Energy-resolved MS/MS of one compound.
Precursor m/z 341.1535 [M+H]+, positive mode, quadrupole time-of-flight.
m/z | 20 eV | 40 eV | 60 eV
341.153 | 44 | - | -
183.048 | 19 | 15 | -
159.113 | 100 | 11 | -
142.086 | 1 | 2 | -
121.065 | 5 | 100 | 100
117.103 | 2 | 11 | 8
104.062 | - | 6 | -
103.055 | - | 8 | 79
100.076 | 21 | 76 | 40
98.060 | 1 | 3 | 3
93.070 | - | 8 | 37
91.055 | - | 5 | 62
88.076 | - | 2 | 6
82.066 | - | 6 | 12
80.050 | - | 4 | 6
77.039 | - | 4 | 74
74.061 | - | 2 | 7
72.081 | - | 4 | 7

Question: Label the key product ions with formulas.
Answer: 183.048 C9H11O2S+, 159.113 C7H15N2O2+, 117.103 C5H13N2O+, 103.055 C8H7+, 100.076 C5H10NO+, 91.055 C7H7+, 82.066 C5H8N+, 77.039 C6H5+
Question: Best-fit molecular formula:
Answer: C16H24N2O4S
Question: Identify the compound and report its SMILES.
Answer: CC(=O)NCC1CN(C(C)c2ccc(S(C)(=O)=O)cc2)CCO1
Question: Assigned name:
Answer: N-({4-[1-(4-methanesulfonylphenyl)ethyl]morpholin-2-yl}methyl)acetamide
